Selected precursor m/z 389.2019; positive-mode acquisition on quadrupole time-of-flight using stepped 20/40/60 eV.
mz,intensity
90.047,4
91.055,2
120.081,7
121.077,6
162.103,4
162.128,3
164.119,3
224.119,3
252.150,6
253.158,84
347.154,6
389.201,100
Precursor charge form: [M+H]+
Elemental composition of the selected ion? C20H29N4O2S+
Fragmentation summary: 347.154 C17H23N4O2S+, 252.150 C16H18N3+, 164.119 C9H14N3+, 162.103 C9H12N3+, 121.077 C7H9N2+, 90.047 C7H6+
m/z 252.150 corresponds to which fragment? C16H18N3+
Precursor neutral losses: C3H6 (propene) to 347.154
Elemental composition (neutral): C20H28N4O2S
Substructure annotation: aniline nitrogen; sulfonamide; benzene ring; pyrimidine
Proposed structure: Cc1nc2c(c(NCc3ccc(S(=O)(=O)N(C)C(C)C)cc3)n1)CCCC2
